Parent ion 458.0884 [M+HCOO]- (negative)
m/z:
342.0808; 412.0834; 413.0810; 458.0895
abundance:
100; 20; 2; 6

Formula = C19H18F3NO4S
Fragments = 412.0834 C19H17F3NO4S-; 342.0808 C18H16NO4S-
Smiles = O=C(c1cccc(S(=O)(=O)Cc2ccccc2)c1)N1CCC(O)(C(F)(F)F)C1
Name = 1-(3-phenylmethanesulfonylbenzoyl)-3-(trifluoromethyl)pyrrolidin-3-ol
Instrument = Bruker timsTOF Pro 2
Collision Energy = 20 eV
Ccs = 190.9
